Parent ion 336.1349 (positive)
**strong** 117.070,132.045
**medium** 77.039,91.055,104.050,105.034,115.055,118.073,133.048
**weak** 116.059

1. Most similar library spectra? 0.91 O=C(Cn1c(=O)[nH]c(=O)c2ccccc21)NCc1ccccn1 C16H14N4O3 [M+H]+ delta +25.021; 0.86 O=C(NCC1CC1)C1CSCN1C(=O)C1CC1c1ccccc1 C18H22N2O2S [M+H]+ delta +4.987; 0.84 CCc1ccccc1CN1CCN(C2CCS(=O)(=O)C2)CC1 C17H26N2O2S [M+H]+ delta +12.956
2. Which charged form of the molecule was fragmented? [M+H]+
3. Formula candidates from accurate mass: C11H19ClFN7O2 (+1.0 ppm), C19H17N3O3 (+1.9 ppm), C15H21F3NO2P (+4.2 ppm), C19H17F4N (-6.2 ppm); 59 CHNOPSFCl formulas within 10 ppm
4. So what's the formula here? C19H17N3O3
5. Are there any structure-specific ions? 91.055 = benzyl/tropylium; 77.039 = phenyl
6. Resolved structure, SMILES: CC1c2ccccc2CN1C(=O)Cn1c(=O)[nH]c(=O)c2ccccc21
7. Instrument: Bruker timsTOF Pro 2
8. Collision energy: 60 eV
9. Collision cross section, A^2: 178.0
